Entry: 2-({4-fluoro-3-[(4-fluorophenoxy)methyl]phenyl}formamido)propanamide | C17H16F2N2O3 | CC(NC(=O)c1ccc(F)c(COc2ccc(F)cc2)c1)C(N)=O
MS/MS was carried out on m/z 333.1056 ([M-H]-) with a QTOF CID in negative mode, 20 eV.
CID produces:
111.025	21	C6H4FO-
113.036	5	C4H5N2O2-
178.067	9	C10H9FNO-
205.055	5	C11H8FNO2-
221.074	29	C11H10FN2O2-
222.081	35	C11H11FN2O2-
333.106	100	C17H15F2N2O3-
